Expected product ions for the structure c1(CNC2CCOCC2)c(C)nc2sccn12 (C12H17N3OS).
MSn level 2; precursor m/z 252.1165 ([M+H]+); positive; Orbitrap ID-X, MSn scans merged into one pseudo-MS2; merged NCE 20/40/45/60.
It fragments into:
x: 42.034 h: 0.03
x: 44.979 h: 0.03
x: 55.029 h: 0.04
x: 58.995 h: 0.08
x: 68.049 h: 0.02
x: 70.065 h: 0.07
x: 71.990 h: 0.03
x: 95.060 h: 0.18
x: 112.021 h: 0.03
x: 139.032 h: 1.00
x: 151.032 h: 0.17
x: 252.116 h: 0.63
